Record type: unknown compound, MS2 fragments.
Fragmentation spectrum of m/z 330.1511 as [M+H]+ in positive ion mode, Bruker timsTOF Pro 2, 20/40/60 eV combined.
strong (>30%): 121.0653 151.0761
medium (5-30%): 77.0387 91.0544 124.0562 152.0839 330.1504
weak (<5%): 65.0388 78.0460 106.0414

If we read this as [M+H]+, the neutral should be 330.1511 - 1.0073 = 329.1438 Da.
Formula: C19H20FNO3, +3.3 ppm, RDBE 10 (one of 43 candidates at 10 ppm).
Subformula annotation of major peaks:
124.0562 C7H7FN+, loss of C12H14O3
121.0653 C8H9O+, loss of C11H12FNO2; methoxybenzyl
91.0544 C7H7+, loss of C12H14FNO3; benzyl/tropylium
78.0460 C6H6+, loss of C13H15FNO3
77.0387 C6H5+, loss of C13H16FNO3; phenyl
Identified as 2-(2,4-dimethoxyphenyl)-1-(7-fluoro-1,2,3,4-tetrahydroquinolin-1-yl)ethan-1-one (C19H20FNO3); SMILES: c1(CC(=O)N2CCCc3ccc(F)cc32)ccc(OC)cc1OC
